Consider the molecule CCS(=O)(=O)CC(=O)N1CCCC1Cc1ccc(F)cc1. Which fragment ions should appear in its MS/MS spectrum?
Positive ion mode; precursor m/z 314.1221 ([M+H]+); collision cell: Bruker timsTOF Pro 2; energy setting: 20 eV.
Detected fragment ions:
strong (>30%): 314.1222 [C15H21FNO3S+] 163.0923 [C11H12F+] 109.0451 [C7H6F+] 152.0378 [C4H10NO3S+] 164.0378 [C5H10NO3S+]
medium (5-30%): 180.1185 [C11H15FN+]
weak (<5%): 218.0849 [C9H16NO3S+] 135.0609 [C9H8F+]
CCS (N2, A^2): 166.7
